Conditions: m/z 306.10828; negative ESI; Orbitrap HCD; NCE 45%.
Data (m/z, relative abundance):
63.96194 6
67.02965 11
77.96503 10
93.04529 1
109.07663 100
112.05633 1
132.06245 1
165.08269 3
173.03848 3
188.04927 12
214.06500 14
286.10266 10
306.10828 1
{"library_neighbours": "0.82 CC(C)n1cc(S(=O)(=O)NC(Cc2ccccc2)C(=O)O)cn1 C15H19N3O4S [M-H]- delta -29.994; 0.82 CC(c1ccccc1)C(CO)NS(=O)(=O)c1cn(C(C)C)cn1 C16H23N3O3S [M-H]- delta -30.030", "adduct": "[M-H]-", "candidate_formulas": "C9H18ClN7O3 (-1.3 ppm), C13H20F2NO3P (+2.2 ppm), C12H19F2N3O2S (-3.4 ppm), C10H18F5N3S (+4.5 ppm); 17 CHNOPSFCl formulas within 5 ppm", "formula": "C12H19F2N3O2S", "precursor_ion": "C12H18F2N3O2S-", "smiles": "C1(F)(F)CCC(NS(=O)(=O)c2cnn(C(C)C)c2)CC1"}
